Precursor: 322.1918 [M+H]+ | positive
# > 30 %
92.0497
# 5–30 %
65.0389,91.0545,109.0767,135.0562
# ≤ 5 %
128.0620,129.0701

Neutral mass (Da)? 321.1841
Possible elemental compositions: C12H25ClFN7 (+0.4 ppm), C20H23N3O (+1.3 ppm), C18H28NO2P (-3.9 ppm), C10H24FN9S (-4.4 ppm), C16H29ClFNO2 (-8.0 ppm); 17 CHNOPSFCl formulas within 10 ppm
Neutral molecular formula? C20H23N3O
Write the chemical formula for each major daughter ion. 135.0562 C7H7N2O+; 129.0701 C10H9+; 109.0767 C6H9N2+; 92.0497 C6H6N+; 91.0545 C7H7+
Record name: 6-phenyl-N-[(pyridin-2-yl)methyl]-7-azabicyclo[4.2.0]octane-7-carboxamide
Proposed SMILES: O=C(NCc1ccccn1)N1CC2CCCCC21c1ccccc1
Instrument: Bruker timsTOF Pro 2
Which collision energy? 60 eV
Collision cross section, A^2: 173.6
